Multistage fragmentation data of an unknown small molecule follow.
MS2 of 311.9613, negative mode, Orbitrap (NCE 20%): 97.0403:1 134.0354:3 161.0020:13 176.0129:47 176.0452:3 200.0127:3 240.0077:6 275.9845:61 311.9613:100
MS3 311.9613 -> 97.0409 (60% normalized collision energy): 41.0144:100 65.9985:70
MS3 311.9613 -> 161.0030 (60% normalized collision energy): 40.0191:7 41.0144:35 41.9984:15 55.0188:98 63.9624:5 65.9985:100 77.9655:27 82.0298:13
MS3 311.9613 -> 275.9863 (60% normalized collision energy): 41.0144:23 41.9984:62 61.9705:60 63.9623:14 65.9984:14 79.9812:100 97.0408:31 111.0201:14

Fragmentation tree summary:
C8H8Cl2N3O4S- -(C4H3Cl2NO3S)-> C4H5N2O-
C8H8Cl2N3O4S- -(C4H3Cl2NO)-> C4H5N2O3S-
C8H8Cl2N3O4S- -(ClH)-> C8H7ClN3O4S-
adduct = [M-H]-
formula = C8H9Cl2N3O4S
smiles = O=S(=O)(NC(=O)C1CC1(Cl)Cl)c1c(N)noc1C
